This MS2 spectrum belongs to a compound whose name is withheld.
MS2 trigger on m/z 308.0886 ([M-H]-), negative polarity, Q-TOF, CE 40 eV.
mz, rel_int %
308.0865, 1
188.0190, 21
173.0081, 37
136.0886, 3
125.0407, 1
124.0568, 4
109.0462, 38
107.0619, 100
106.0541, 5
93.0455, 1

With [M-H]- as the ion type, we get M = 308.0886 + 1.0073 = 309.0959.
Taking C14H16FN3O2S from the 50 candidates at 10 ppm (+3.7 ppm error, RDBE 8).
With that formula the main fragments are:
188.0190 C7H7FNO2S-, loss of C7H8N2
173.0081 C7H6FO2S-, loss of C7H9N3
109.0462 C7H6F-, loss of C7H9N3O2S
107.0619 C6H7N2-, loss of C8H8FNO2S
106.0541 C6H6N2-, loss of C8H9FNO2S
Suggested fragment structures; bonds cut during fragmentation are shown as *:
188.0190 *N(*)S(=O)(=O)c1ccc(F)c(C)c1
173.0081 *S(=O)(=O)c1ccc(F)c(C)c1
109.0462 *c1ccc(F)c(C)c1
Solution: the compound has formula C14H16FN3O2S and SMILES Cc1cc(S(=O)(=O)N2CCC(c3ncc[nH]3)C2)ccc1F.
